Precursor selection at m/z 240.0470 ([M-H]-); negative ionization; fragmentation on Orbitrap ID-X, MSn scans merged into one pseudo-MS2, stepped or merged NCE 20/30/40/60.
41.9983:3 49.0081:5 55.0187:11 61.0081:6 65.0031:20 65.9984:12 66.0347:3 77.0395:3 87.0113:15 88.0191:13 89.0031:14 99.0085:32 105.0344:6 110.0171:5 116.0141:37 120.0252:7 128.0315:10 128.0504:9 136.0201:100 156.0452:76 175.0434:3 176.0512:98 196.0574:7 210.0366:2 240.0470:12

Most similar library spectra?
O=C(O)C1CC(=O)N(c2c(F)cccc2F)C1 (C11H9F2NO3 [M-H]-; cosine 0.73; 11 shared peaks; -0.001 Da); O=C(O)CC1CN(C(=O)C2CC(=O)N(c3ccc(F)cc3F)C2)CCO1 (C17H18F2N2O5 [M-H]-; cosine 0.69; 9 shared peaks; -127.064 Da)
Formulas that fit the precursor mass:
C5H10F2N5O2P (+1.1 ppm), C14H8FNO2 (+1.5 ppm), C11H9F2NO3 (-3.2 ppm); 10 CHNOPSFCl formulas within 5 ppm
So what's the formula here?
C11H9F2NO3
What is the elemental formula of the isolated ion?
C11H8F2NO3-
Predicted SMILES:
O=C(O)C1CC(=O)N(c2ccc(F)cc2F)C1
